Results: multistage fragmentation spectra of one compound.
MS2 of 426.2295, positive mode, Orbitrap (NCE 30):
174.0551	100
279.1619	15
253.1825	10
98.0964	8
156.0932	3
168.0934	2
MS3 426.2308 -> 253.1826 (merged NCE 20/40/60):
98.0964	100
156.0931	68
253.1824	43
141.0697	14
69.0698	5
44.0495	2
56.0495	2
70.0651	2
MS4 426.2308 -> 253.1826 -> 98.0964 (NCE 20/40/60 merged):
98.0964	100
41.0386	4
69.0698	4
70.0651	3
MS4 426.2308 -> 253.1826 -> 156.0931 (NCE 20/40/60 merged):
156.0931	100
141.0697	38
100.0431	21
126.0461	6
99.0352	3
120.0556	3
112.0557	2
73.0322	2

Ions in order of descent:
C23H29FN5O2+ -(C10H7NO2)-> C13H22FN4+ -(C7H10FN3)-> C6H12N+
C23H29FN5O2+ -(C10H7NO2)-> C13H22FN4+ -(C6H11N)-> C7H11FN3+
Ion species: [M+H]+
Give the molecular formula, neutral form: C23H28FN5O2
What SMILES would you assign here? CCc1ncnc(N(C)CC2CCN(C(=O)c3[nH]c4ccccc4c3OC)CC2)c1F
